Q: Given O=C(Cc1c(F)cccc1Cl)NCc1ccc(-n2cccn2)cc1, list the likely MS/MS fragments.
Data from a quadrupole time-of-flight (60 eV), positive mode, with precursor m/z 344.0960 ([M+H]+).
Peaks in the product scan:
Dominant (30-100%): 103.055 128.063 130.066 143.007 [C7H5ClF+] 157.077
Intermediate (5-30%): 77.039 [C6H5+] 89.039 [C7H5+] 90.047 127.055 142.053
